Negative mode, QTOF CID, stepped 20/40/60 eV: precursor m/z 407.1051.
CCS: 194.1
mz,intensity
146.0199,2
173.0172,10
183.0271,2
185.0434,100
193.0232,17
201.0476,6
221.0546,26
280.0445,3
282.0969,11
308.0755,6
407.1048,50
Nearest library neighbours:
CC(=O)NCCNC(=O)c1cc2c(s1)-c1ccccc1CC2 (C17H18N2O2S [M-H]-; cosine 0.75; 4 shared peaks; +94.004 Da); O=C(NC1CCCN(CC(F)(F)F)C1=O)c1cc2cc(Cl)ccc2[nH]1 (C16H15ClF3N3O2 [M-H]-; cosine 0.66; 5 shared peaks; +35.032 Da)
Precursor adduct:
[M-H]-
Which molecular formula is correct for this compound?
C20H19F3N2O2S
Write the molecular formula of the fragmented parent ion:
C20H18F3N2O2S-
Assigned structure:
O=C(NCC(F)(F)F)C1CCCN1C(=O)c1cc2c(s1)-c1ccccc1CC2
